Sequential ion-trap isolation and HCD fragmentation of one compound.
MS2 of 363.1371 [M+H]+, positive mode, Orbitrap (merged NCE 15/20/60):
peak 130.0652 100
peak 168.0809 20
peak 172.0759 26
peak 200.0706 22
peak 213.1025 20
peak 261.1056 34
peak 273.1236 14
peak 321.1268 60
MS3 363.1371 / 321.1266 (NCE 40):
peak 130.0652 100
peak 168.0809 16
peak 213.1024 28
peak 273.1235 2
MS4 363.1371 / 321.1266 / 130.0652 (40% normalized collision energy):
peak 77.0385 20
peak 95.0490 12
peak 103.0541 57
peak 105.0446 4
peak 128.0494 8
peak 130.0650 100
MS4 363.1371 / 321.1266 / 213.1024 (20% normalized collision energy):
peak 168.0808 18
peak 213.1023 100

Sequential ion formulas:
C18H23N2O4S+, minus C2H2O gives C16H21N2O3S+, minus C7H13NO3S gives C9H8N+
C18H23N2O4S+, minus C2H2O gives C16H21N2O3S+, minus C3H8O2S gives C13H13N2O+
What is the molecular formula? C18H22N2O4S
Elucidated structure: COC(=O)C(CCSC)NC(=O)Cn1cc(C(C)=O)c2ccccc21
